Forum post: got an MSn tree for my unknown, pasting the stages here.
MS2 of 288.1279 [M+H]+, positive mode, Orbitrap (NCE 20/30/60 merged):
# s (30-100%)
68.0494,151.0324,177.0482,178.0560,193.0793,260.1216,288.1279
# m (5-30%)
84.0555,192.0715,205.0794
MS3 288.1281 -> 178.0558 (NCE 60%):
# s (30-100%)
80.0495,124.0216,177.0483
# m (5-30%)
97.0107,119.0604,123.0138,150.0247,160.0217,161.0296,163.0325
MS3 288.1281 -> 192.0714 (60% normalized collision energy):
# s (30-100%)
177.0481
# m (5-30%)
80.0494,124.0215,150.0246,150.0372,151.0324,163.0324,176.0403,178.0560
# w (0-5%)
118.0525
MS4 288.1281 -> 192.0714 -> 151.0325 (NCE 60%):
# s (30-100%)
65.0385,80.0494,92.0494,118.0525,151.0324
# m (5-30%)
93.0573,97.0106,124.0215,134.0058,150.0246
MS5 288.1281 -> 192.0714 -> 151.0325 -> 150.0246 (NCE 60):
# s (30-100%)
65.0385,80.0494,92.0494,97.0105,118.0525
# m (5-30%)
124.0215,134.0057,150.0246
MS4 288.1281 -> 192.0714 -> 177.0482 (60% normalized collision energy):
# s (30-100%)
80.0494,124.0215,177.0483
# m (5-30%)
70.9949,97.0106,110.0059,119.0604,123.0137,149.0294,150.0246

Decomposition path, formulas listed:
C14H18N5S+ -(C5H8N3)-> C9H10N2S+
C14H18N5S+ -(C4H6N3)-> C10H12N2S+ -(C3H5)-> C7H7N2S+ -(H)-> C7H6N2S+
C14H18N5S+ -(C4H6N3)-> C10H12N2S+ -(CH3)-> C9H9N2S+
Question: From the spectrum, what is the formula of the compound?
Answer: C14H17N5S
Question: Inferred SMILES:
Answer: n1ncc(CNc2ccc3nc(C(C)C)sc3c2)n1C
